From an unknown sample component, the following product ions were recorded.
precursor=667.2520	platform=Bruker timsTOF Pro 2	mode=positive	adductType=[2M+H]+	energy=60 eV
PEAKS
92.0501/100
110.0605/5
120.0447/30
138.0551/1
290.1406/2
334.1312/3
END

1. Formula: C18H15N5O2
2. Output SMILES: Cc1cccnc1-c1nc(-c2cccc(-n3c(C)c[nH]c3=O)c2)no1
